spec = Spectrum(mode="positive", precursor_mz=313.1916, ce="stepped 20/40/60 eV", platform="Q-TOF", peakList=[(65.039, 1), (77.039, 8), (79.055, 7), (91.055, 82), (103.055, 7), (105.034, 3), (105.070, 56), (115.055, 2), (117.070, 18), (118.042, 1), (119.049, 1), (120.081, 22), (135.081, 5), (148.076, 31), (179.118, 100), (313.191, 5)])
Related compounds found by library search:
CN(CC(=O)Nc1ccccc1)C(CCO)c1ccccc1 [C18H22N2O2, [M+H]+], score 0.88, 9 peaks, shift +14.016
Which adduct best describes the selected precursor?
[M+H]+
Neutral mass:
312.1838
Candidate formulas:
C12H24N8S (-0.4 ppm), C19H24N2O2 (+1.7 ppm), C11H29ClN6S (-6.3 ppm), C16H28N2O2S (-9.1 ppm); 26 CHNOPSFCl formulas within 10 ppm
State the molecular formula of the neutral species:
C19H24N2O2
MS2 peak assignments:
179.118 C10H15N2O+; 148.076 C9H10NO+; 120.081 C8H10N+; 105.070 C8H9+; 91.055 C7H7+
Output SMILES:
c1cc(C(=O)NC)ccc1CN(C)C(CCO)c1ccccc1
Which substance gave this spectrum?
4-{[(3-hydroxy-1-phenylpropyl)(methyl)amino]methyl}-N-methylbenzamide
